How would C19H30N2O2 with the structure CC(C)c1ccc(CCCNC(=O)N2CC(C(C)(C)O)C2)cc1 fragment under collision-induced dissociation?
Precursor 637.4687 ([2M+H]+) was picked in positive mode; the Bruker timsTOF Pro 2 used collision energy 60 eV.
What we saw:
strong (>30%): 69.0705 98.0965 116.1081 301.2295
medium (5-30%): 81.0699 95.0492 113.0609 124.0742 133.1014 159.1193 162.0894 204.1385 233.1648
weak (<5%): 133.0974
Ion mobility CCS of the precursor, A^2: 266.6
